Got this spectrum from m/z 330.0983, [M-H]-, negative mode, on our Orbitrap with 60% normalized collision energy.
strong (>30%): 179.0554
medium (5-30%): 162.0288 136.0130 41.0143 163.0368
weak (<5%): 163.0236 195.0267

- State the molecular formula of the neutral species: C13H13F4N5O
- Annotated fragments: 179.0554 C5H6F3N4-; 162.0288 C5H3F3N3-; 136.0130 C3HF3N3-
- Putative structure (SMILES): O=C(Nc1cccc(C)c1F)NC(C)c1nc(C(F)(F)F)n[nH]1
